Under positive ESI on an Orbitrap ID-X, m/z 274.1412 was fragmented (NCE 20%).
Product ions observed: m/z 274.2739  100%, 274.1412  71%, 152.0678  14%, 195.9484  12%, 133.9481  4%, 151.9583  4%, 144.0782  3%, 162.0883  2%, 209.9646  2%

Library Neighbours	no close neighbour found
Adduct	[M+Na]+
Formula	C14H21NO3
Fragments	152.0678 C6H11NNaO2+
Groups	carboxylic acid; amide
Smiles	O=C(NC1(C(=O)O)CCCC1)C1CC12CCCC2
